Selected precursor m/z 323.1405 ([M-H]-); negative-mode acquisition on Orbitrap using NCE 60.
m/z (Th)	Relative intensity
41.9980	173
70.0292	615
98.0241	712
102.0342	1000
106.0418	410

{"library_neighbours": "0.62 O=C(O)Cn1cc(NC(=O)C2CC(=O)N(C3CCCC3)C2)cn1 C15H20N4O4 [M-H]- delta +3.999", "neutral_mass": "324.1474", "formula": "C19H20N2O3", "fragments": "106.0418 C7H6O-; 102.0342 C7H4N-; 98.0241 C4H4NO2-; 70.0292 C3H4NO-; 41.9980 CNO-", "diagnostic_ions": "41.9980 = cyanate", "smiles": "COc1ccc(CC(C)(O)CNC(=O)c2cccc(C#N)c2)cc1"}
